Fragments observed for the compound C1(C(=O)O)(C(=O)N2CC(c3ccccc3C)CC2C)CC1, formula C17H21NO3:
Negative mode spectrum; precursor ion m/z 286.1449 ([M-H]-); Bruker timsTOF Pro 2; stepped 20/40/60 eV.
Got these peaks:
#,质荷比,相对强度 (%),归属
1,83.0490,5,C5H7O-
2,84.0445,14,C4H6NO-
3,106.0656,4,C7H8N-
4,110.0601,2,C6H8NO-
5,124.0762,100,C7H10NO-
6,131.0861,10,C10H11-
7,145.1020,49,C11H13-
8,200.1081,5,C13H14NO-
9,242.1546,55,C16H20NO-
10,286.1445,7,C17H20NO3-
CCS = 171.7
